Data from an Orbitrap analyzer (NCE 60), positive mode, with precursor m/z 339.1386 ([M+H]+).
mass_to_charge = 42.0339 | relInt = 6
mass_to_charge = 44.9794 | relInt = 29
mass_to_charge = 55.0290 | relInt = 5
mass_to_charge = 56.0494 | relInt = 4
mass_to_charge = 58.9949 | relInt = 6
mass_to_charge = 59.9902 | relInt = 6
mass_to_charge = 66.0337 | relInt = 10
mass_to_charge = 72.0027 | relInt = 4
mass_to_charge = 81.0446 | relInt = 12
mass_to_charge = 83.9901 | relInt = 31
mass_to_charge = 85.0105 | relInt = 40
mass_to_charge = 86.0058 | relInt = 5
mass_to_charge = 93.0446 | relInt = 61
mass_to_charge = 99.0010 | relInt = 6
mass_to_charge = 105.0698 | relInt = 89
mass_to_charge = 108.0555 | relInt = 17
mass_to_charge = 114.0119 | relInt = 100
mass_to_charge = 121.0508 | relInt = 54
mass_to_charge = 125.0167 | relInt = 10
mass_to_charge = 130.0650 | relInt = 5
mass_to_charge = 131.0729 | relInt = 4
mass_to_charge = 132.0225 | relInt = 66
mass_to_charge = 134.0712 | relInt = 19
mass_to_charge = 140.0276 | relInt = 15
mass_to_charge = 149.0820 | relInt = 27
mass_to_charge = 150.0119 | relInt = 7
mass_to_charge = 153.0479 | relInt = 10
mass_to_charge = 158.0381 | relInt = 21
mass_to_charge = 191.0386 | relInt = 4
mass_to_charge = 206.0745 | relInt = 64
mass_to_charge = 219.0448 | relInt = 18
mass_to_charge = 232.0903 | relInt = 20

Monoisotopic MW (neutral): 338.1314
Molecular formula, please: C17H18N6S
Interpreted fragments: 219.0448 C8H7N6S+; 105.0698 C8H9+; 93.0446 C5H5N2+; 81.0446 C4H5N2+; 66.0337 C4H4N+
Report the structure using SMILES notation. CCn1nc(C)cc1-c1nn2c(Cc3ccccc3C)nnc2s1
